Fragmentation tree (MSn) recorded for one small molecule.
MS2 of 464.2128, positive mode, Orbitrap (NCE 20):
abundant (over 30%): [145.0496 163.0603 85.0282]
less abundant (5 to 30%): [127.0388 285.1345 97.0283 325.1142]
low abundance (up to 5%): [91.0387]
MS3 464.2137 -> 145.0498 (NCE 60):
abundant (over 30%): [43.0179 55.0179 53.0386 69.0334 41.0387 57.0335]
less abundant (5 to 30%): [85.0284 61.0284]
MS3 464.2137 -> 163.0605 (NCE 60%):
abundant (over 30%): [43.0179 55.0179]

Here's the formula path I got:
C20H34NO11+ -(C14H25NO7)-> C6H9O4+
C20H34NO11+ -(C14H23NO6)-> C6H11O5+
adduct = [M+NH4]+
formula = C20H30O11
class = Organic oxygen compounds > Organooxygen compounds > Carbohydrates and carbohydrate conjugates
smiles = OCC1OC(OC2C(OCCc3ccccc3)OC(CO)C(O)C2O)C(O)C(O)C1O
name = Phenethyl sophoroside
